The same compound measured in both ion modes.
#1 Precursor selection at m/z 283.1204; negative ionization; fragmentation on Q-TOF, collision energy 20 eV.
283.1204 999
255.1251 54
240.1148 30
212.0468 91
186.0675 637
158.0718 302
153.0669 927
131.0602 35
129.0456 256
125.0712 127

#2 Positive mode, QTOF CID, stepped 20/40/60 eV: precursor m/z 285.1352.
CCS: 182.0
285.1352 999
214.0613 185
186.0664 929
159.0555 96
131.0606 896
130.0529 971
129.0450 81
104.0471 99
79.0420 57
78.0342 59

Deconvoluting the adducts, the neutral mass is 284.1277 from 283.1204 as [M-H]-; 284.1279 from 285.1352 as [M+H]+.
Q: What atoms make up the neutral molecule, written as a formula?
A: C15H16N4O2
Q: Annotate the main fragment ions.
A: from the [M-H]- precursor, 186.0675 C10H8N3O-, 158.0718 C9H8N3-, 153.0669 C7H9N2O2-, 129.0456 C8H5N2-, 125.0712 C6H9N2O-
Q: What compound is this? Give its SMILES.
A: O=C(CNC(=O)c1ccc2cnccc2n1)NCC1CC1
